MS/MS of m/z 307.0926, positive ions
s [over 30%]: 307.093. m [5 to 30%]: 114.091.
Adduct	[M+H]+
Candidate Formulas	C12H16F2N2O3S (+1.2 ppm), C8H15FN8S2 (+2.6 ppm), C12H19O7P (-5.0 ppm); 34 CHNOPSFCl formulas within 5 ppm
Formula	C12H16F2N2O3S
Smiles	O=S(=O)(NCCN1CCOCC1)c1c(F)cccc1F
Name	2,6-difluoro-N-[2-(4-morpholinyl)ethyl]benzenesulfonamide
Instrument	Orbitrap ID-X
Collision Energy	NCE 20%
